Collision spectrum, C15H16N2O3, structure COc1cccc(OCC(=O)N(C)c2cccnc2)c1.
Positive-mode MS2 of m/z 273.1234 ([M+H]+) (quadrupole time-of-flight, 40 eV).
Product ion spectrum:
ABUNDANT (above 30% of base peak): 107.061 / 149.072 | LESS ABUNDANT (5-30%): 93.058 / 107.050 / 121.076 / 137.060 | LOW ABUNDANCE (below 5%): 77.039 / 135.056
Ion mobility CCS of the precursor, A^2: 165.3
